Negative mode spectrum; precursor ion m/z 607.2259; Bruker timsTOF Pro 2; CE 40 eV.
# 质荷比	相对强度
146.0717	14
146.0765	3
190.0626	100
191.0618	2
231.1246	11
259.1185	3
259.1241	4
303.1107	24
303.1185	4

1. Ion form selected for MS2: [2M-H]-
2. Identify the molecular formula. C14H16N4O4
3. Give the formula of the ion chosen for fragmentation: C28H31N8O8-
4. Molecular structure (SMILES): Cc1cc(C(=O)N2CCOCC2C(=O)O)c2cnn(C)c2n1
